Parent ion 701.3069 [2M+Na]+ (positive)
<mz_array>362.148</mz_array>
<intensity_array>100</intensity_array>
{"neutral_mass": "339.1583", "formula": "C19H21N3O3", "instrument": "Bruker timsTOF Pro 2", "collision_energy": "20/40/60 eV combined", "ccs": "243.4"}
